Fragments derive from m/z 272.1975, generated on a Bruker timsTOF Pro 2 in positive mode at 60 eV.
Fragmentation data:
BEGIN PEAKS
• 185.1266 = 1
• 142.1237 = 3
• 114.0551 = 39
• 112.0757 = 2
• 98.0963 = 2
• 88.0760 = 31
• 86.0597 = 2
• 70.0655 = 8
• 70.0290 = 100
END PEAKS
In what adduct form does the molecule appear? [M+H]+. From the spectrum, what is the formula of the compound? C13H25N3O3. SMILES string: CC(NC(=O)N1CCOCC1)C(C)N1CCOCC1. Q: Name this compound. N-[3-(morpholin-4-yl)butan-2-yl]morpholine-4-carboxamide.
